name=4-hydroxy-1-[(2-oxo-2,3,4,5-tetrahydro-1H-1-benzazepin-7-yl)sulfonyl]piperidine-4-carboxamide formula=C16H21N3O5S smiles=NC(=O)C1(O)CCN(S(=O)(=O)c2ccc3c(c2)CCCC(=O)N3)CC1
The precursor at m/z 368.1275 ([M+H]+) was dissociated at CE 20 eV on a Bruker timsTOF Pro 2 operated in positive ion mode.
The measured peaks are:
strong (>30%): 224.038 [C10H10NO3S+] 323.107 [C15H19N2O4S+] 368.128 [C16H22N3O5S+]
medium (5-30%): 98.060 [C5H8NO+] 109.076 [C6H9N2+] 127.087 [C6H11N2O+] 305.096 [C15H17N2O3S+] 321.091 [C15H17N2O4S+]
CCS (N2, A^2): 184.6
